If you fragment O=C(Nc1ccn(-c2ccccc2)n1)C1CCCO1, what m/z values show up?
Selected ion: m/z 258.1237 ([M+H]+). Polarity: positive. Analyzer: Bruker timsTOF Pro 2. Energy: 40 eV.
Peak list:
71.050; 62 | 116.050; 15 | 118.066; 18 | 119.061; 13 | 143.061; 26 | 160.088; 100 | 170.072; 22 | 186.067; 32
